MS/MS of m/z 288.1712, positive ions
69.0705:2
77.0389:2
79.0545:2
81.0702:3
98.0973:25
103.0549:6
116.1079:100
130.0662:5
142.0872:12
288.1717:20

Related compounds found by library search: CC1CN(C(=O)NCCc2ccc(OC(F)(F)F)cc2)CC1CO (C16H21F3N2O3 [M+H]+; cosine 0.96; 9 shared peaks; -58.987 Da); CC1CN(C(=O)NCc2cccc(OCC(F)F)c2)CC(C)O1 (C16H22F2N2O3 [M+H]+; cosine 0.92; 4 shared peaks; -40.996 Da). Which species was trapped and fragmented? [M+H]+. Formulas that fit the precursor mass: C11H24F3N3S (-1.3 ppm), C16H21N3O2 (+1.9 ppm), C11H22ClN7 (+4.9 ppm); 14 CHNOPSFCl formulas within 10 ppm. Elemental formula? C16H21N3O2. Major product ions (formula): 142.0872 C7H12NO2+; 130.0662 C9H8N+; 116.1079 C6H14NO+; 103.0549 C8H7+; 98.0973 C6H12N+; 81.0702 C6H9+. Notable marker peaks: 77.0389 = phenyl. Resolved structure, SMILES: N#Cc1cccc(CCNC(=O)N2CCC(CO)CC2)c1. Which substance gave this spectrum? N-[2-(3-cyanophenyl)ethyl]-4-(hydroxymethyl)piperidine-1-carboxamide. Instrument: Bruker timsTOF Pro 2. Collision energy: stepped 20/40/60 eV. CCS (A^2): 165.7.
